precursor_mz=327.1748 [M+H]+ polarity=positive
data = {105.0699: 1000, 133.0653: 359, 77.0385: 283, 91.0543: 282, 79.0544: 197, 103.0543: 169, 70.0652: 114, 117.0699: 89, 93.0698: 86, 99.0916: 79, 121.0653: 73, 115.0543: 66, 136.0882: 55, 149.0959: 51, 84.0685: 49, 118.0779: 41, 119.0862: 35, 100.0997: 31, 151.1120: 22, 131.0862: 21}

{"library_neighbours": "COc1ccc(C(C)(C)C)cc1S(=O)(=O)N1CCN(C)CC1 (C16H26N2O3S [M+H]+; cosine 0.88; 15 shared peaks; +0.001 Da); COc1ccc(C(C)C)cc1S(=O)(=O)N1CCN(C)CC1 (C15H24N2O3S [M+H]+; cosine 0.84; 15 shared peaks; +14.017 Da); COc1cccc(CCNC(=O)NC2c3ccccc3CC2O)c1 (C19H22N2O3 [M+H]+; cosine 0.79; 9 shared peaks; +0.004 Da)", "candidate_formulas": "C11H21F3N6O2 (-0.9 ppm), C14H20F2N6O (+2.6 ppm), C16H26N2O3S (+3.4 ppm), C14H28FO5P (+5.2 ppm), C13H30N2O3S2 (-6.9 ppm); 37 CHNOPSFCl formulas within 10 ppm", "formula": "C16H26N2O3S", "fragments": "105.0699 C8H9+; 103.0543 C8H7+; 91.0543 C7H7+; 77.0385 C6H5+; 70.0652 C4H8N+", "diagnostic_ions": "91.0543 = benzyl/tropylium; 77.0385 = phenyl", "groups": "methoxy; tertiary amine; sulfonamide; benzene ring; piperazine", "smiles": "COc1cc(C)c(C(C)C)cc1S(=O)(=O)N1CCN(C)CC1", "instrument": "Bruker timsTOF Pro 2", "collision_energy": "60 eV", "ccs": "180.0"}
